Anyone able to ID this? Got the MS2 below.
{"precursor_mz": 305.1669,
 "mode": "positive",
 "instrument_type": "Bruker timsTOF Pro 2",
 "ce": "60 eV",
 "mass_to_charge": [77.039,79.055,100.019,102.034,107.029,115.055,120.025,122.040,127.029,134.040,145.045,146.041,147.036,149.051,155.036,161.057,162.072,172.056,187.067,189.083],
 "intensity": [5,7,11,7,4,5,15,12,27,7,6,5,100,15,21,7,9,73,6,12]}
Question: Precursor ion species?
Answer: [M+H]+
Question: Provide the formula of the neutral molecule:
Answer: C17H21FN2O2
Question: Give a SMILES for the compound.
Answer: CC1(O)CCOCC1C1CCCN1c1cccc(F)c1C#N
